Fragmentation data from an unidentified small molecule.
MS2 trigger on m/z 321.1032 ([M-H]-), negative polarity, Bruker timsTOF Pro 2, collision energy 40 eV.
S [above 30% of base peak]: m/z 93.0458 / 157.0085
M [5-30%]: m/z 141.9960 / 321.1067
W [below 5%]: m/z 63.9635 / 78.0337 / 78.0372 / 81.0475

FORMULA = C14H18N4O3S
RDBE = 8
GROUPS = sulfonamide, pyridine, imidazole
SMILES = c1ccc(S(=O)(=O)NCC2CCOC2c2nccn2C)cn1
NAME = N-{[(2R,3S)-2-(1-methyl-1H-imidazol-2-yl)oxolan-3-yl]methyl}pyridine-3-sulfonamide
